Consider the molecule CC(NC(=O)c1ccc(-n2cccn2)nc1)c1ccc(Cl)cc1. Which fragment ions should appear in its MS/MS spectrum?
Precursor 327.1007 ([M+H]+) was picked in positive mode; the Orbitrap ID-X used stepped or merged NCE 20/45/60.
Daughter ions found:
44.013:3[CH2NO+] 78.034:9[C5H4N+] 91.054:9[C7H7+] 103.054:20[C8H7+] 116.049:4[C8H6N+] 117.057:13[C8H7N+] 118.065:12[C8H8N+] 134.060:8[C8H8NO+] 139.031:33[C8H8Cl+] 139.050:7 144.055:3[C8H6N3+] 162.066:7 172.050:9[C9H6N3O+] 174.066:4[C9H8N3O+] 189.077:66[C9H9N4O+] 192.032:3 218.048:6 327.100:100[C17H16ClN4O+]
